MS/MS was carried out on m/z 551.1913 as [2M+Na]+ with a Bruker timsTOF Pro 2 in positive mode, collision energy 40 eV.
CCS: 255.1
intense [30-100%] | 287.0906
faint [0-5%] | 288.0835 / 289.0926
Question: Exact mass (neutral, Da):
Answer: 264.1011
Question: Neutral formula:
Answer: C15H12N4O
Question: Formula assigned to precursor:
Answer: C30H24N8NaO2+
